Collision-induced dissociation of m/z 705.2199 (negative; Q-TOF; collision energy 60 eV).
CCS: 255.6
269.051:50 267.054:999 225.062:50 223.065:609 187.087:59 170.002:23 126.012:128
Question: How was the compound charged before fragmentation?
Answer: [2M-H]-
Question: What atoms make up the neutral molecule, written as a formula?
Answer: C16H20ClN3O4
Question: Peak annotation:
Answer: 267.054 C12H12ClN2O3-; 223.065 C11H12ClN2O-; 126.012 C6H5ClN-
Question: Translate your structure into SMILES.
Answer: CC(C)NC(=O)N1CCCC1C(=O)Nc1ccc(Cl)c(C(=O)O)c1
